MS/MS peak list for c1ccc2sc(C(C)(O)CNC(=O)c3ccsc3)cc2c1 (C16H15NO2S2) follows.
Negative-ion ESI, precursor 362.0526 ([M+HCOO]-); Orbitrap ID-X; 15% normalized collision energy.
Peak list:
Abundant (>30%): 182.027 [C8H8NO2S-], 316.046 [C16H14NO2S2-]
Less abundant (5-30%): 44.998
